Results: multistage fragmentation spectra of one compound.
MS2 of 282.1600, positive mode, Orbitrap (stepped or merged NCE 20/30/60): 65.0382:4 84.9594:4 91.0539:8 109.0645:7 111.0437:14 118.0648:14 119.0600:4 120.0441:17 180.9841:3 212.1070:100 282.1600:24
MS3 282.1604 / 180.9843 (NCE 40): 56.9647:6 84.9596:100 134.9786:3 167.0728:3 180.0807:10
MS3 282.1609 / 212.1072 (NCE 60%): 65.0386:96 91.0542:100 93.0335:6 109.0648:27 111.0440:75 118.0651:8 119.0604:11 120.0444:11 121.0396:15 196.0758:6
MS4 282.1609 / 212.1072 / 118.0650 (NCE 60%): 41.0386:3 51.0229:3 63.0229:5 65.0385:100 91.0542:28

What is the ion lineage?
C17H20N3O+, minus C3H6N2 gives C14H14NO+, minus C6H6O gives C8H8N+
adduct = [M+H]+
formula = C17H19N3O
smiles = Cc1ccc(N(CC2=NCCN2)c2cccc(O)c2)cc1
name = phentolamine
